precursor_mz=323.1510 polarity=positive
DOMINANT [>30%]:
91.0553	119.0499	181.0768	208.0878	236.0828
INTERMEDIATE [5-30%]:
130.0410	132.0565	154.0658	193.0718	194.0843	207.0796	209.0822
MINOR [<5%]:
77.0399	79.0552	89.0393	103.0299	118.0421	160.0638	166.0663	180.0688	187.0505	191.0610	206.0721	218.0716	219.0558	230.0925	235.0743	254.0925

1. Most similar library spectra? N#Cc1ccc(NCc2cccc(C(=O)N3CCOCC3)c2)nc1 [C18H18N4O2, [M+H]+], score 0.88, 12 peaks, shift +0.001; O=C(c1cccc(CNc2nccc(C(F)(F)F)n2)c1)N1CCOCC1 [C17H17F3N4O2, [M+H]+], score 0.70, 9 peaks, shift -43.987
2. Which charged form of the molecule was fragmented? [M+H]+
3. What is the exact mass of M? 322.1430
4. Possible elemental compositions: C13H21F3N4S (-0.6 ppm), C12H23ClF4N2O (+0.7 ppm), C18H18N4O2 (+2.3 ppm), C17H22O6 (+6.5 ppm), C15H28ClO3P (-8.5 ppm); 39 CHNOPSFCl formulas within 10 ppm
5. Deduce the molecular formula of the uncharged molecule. C18H18N4O2
6. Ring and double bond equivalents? 12
7. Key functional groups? amide; nitrile; benzene ring; pyridine; morpholine
8. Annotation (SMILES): C(#N)c1cccnc1NCc1cccc(C(=O)N2CCOCC2)c1
9. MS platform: Bruker timsTOF Pro 2
10. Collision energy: 40 eV
11. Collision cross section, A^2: 174.9
